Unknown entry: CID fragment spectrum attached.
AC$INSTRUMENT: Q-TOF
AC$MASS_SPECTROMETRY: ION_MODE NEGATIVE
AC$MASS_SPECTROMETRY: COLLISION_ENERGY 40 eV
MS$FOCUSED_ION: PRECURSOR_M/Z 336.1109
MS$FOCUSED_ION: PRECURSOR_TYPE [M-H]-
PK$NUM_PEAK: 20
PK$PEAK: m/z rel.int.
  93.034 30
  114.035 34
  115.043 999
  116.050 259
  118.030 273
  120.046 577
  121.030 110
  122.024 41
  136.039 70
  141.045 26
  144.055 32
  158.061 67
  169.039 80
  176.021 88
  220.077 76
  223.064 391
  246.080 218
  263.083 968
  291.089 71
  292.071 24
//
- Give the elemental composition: C17H15N5O3
- Compound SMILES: CN(Cc1ccc([N+](=O)[O-])cc1)C(=O)c1cccc(-n2ccnn2)c1
